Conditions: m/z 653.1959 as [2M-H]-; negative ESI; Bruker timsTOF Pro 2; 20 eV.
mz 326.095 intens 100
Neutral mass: 327.1019
Proposed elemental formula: C17H14FN3O3
